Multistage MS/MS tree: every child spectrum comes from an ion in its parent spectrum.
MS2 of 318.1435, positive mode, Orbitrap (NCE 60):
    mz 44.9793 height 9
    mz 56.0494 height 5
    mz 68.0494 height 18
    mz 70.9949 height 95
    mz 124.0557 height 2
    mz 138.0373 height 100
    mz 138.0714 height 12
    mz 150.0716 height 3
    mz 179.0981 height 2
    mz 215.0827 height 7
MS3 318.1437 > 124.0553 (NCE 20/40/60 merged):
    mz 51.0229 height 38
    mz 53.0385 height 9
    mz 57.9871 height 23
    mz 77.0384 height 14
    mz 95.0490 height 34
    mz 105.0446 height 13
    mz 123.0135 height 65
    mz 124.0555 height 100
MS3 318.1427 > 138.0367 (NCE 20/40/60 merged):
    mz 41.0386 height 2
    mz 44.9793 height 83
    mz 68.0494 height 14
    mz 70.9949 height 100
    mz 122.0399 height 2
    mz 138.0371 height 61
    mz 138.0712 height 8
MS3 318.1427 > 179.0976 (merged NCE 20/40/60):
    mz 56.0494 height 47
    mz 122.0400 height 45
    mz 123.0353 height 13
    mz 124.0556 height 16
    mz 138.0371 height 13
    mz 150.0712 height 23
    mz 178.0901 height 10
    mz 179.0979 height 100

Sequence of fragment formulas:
C17H21FN3S+ -(C10H14N2S)-> C7H7FN+
C17H21FN3S+ -(C10H13FN2)-> C7H8NS+
C17H21FN3S+ -(C7H9NS)-> C10H12FN2+
Q: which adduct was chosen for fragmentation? [M+H]+
Write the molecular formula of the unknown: C17H20FN3S
Predicted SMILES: Fc1ccccc1N1CCN(Cc2csc(C3CC3)n2)CC1
Compound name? 1-[(2-cyclopropyl-1,3-thiazol-4-yl)methyl]-4-(2-fluorophenyl)piperazine
